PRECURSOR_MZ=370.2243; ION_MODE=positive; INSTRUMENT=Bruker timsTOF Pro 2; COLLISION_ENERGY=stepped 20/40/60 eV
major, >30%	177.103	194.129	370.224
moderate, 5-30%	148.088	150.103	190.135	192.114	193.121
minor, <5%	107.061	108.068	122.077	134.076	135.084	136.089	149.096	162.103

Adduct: [M+H]+
Formula: C20H27N5O2
Smiles: CN(C(=O)c1cc(C2CCCCC2)n[nH]1)c1ccc(N2CCOCC2)nc1
